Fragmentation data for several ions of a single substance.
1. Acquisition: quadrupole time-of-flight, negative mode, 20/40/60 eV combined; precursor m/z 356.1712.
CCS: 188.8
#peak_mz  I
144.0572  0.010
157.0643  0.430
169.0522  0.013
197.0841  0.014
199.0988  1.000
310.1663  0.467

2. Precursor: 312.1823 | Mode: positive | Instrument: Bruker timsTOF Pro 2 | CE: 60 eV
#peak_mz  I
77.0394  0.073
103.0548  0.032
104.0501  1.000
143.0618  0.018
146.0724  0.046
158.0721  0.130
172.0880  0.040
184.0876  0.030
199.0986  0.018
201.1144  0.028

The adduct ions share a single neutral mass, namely 311.1730 from 356.1712 as [M+HCOO]-, 311.1750 from 312.1823 as [M+H]+.
Based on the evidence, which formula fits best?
C17H21N5O
MS2 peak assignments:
from the [M+H]+ precursor, 184.0876 C11H10N3+; 172.0880 C10H10N3+; 158.0721 C9H8N3+; 146.0724 C8H8N3+; 77.0394 C6H5+
Write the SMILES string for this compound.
O=C(NCC1CCC1)N1CCn2c(nnc2-c2ccccc2)C1
